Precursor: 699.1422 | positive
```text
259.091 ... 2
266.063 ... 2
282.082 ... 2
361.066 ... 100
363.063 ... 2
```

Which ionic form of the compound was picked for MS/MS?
[2M+Na]+
Composition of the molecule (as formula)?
C15H18N2O3S2
Instrument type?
Bruker timsTOF Pro 2
Which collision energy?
20/40/60 eV combined
Collision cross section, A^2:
250.2
